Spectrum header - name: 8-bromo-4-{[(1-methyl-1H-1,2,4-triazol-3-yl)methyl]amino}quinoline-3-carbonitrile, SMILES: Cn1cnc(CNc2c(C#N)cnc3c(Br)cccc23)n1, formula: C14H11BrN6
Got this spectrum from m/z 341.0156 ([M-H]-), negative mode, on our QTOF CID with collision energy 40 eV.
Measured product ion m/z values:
intense (above 30% of base peak): [78.9191 [Br-],90.0099,166.0413 [C10H4N3-],230.9560 [C10H4BrN2-],243.9517 [C10H3BrN3-],244.9594 [C10H4BrN3-]]
moderate (5-30%): [82.0408 [C3H4N3-],341.0162 [C14H10BrN6-]]
